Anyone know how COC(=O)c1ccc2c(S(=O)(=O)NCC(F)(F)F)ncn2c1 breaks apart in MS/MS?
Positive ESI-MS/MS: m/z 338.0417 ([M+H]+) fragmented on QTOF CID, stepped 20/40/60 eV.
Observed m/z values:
95.027 = 59
148.041 = 507
154.052 = 481
164.037 = 379
239.011 = 999
